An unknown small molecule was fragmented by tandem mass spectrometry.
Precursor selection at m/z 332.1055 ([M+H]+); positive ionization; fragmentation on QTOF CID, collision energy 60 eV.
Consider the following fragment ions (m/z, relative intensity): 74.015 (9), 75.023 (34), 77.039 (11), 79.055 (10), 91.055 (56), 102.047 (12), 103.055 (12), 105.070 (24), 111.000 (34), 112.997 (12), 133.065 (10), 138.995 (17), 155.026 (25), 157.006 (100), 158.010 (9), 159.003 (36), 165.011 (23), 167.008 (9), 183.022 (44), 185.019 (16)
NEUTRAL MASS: 331.0975
PRECURSOR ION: C18H19ClNO3+
FRAGMENTS: 183.022 C9H8ClO2+; 157.006 C7H6ClO2+; 111.000 C6H4Cl+; 91.055 C7H7+; 75.023 C6H3+
DIAGNOSTIC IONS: 91.055 = benzyl/tropylium; 77.039 = phenyl
FORMULA: C18H18ClNO3
RDBE: 10
GROUPS: alcohol, secondary amine, benzene ring, aryl chloride
SMILES: OC1Cc2ccccc2C1NCc1cc(Cl)c2c(c1)OCCO2
